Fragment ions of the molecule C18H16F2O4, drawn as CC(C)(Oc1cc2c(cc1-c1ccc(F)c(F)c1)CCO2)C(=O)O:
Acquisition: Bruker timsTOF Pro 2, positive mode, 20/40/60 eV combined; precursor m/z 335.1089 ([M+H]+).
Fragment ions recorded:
# INTENSE
249.0722,248.0648,183.0607
# MODERATE
289.1042,247.0569,201.0515,219.0624,177.0514
Ion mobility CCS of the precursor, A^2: 173.8
